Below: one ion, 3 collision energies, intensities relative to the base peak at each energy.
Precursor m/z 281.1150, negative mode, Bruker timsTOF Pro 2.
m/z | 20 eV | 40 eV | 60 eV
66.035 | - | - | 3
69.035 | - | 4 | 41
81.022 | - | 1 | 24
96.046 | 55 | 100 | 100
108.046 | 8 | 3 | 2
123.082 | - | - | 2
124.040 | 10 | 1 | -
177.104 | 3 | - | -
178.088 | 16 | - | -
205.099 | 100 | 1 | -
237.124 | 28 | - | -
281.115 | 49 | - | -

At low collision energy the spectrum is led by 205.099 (C11H13N2O2-); at high energy, 96.046 (C5H6NO-) takes over.
Which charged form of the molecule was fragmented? [M-H]-
Top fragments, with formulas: 237.124 C12H17N2O3-; 205.099 C11H13N2O2-; 178.088 C10H12NO2-; 124.040 C6H6NO2-; 96.046 C5H6NO-; 81.022 C4H3NO-; 69.035 C4H5O-
Composition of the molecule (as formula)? C13H18N2O5
Compound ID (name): 1-(4-ethyl-1,3-oxazole-5-carbonyl)-3-(methoxymethyl)pyrrolidine-3-carboxylic acid
Identify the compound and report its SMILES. CCc1ncoc1C(=O)N1CCC(COC)(C(=O)O)C1
